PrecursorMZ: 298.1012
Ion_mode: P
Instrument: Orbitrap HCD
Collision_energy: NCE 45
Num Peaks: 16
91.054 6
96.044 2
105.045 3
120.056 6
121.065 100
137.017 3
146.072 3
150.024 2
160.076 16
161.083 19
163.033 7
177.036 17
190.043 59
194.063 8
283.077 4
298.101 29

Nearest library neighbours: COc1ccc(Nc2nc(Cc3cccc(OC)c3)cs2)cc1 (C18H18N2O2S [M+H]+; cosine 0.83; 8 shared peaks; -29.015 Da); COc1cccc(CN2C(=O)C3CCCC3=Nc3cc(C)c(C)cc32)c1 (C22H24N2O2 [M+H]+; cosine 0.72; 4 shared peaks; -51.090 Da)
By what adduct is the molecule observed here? [M+H]+
Which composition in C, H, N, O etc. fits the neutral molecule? C16H15N3OS
Candidate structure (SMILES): N(c1ccccn1)c1nc(Cc2cccc(OC)c2)cs1
